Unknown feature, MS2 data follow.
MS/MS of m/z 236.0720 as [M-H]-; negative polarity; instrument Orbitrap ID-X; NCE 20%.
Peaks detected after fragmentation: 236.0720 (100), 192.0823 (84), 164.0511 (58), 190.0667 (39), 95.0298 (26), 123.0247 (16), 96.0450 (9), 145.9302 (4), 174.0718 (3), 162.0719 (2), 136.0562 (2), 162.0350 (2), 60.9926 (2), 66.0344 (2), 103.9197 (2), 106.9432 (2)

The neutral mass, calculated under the [M-H]- assumption, is 236.0720 + 1.0073 = 237.0793 Da.
Only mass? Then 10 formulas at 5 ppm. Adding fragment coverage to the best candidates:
C7H13ClFN5O 0.0 ppm, 15%
C6H13FN5O2P +0.8 ppm, 46%
C10H14F3NS -2.7 ppm, 12%
C12H12FNO3 -3.6 ppm, 96%
C7H15N3O4S +4.0 ppm, 30%
m/z 174.0718 -> C11H9FN- (from C12H12FNO3); no match within C6H13FN5O2P.
Selected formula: C12H12FNO3 (error -3.6 ppm, RDBE 7).
My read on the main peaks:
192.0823 C11H11FNO-, loss of carbon dioxide (CO2)
190.0667 C11H9FNO-, loss of formic acid (or H2O + CO) (CH2O2)
123.0247 C7H4FO-, loss of C5H7NO2
96.0450 C5H6NO-, loss of C7H5FO2
95.0298 C6H4F-, loss of C6H7NO3
Hence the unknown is O=C(O)C1CCCN1C(=O)c1ccc(F)cc1, corresponding to C12H12FNO3.
